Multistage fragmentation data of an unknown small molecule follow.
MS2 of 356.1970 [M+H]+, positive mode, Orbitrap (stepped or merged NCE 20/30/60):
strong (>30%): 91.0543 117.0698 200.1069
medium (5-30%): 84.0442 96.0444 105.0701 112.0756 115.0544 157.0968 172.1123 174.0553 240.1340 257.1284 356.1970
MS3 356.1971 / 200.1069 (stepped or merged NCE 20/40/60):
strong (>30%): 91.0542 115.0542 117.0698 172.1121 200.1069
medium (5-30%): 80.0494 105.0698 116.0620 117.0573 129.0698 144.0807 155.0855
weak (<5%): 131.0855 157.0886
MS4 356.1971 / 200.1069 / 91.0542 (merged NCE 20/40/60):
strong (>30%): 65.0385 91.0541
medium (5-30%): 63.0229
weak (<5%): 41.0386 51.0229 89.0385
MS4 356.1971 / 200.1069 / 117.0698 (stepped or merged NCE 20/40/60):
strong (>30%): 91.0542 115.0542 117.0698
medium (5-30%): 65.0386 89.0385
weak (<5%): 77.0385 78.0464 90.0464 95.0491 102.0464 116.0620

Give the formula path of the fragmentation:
C20H26N3O3+, minus C7H12N2O2 gives C13H14NO+, minus C6H7NO gives C7H7+
C20H26N3O3+, minus C7H12N2O2 gives C13H14NO+, minus C4H5NO gives C9H9+
Q: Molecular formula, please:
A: C20H25N3O3
Q: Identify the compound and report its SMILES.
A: N1(C2CC2c2ccccc2)CC(NC(=O)C2(C)CCC(=O)NC2)CC1=O
